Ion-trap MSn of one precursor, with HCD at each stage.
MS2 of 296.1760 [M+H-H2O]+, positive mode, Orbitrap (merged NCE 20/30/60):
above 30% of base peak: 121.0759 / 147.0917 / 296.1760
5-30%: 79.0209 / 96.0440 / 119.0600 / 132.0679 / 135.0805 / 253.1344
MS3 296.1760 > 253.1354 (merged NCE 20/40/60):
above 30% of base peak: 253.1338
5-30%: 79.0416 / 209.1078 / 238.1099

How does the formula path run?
C18H22N3O+ -(C2H5N)-> C16H17N2O+
Formula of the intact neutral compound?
C18H23N3O2
Any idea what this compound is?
1-(4-METHOXYPHENYL)-2-[4-(PYRIDIN-2-YL)PIPERAZIN-1-YL]ETHAN-1-OL
Compound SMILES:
COc1ccc(C(O)CN2CCN(c3ccccn3)CC2)cc1
